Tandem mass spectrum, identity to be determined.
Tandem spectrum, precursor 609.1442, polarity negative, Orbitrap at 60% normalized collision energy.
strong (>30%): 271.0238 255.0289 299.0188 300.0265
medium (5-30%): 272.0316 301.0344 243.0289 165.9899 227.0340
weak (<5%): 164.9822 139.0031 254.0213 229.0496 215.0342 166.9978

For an [M-H]- ion, the uncharged species has mass 609.1442 + 1.0073 = 610.1515 Da.
510 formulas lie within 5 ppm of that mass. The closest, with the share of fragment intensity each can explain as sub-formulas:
C27H33Cl2N4O6P 0.0 ppm, 100%
C21H26ClF3N8O8 +0.1 ppm, 100%
C24H30N6O9S2 -0.2 ppm, 100%
C27H30O16 -3.1 ppm, 100%
Result: C27H30O16 (-3.1 ppm, RDBE 13). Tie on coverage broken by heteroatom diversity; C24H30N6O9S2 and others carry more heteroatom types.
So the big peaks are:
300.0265 C15H8O7-, loss of C12H21O9
299.0188 C15H7O7-, loss of C12H22O9
272.0316 C14H8O6-, loss of C13H21O10
271.0238 C14H7O6-, loss of C13H22O10
255.0289 C14H7O5-, loss of C13H22O11
Compound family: Phenylpropanoids and polyketides > Flavonoids
Known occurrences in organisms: Sinocrassula indica, Sedum sarmentosum
The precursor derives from Sinocrassoside C1 (C27H30O16), SMILES C1(Oc2c(-c3ccc(O)cc3)oc3c(O)c(OC4OC(C)C(O)C(O)C4O)cc(O)c3c2=O)OC(CO)C(O)C(O)C1O.
Stereochemical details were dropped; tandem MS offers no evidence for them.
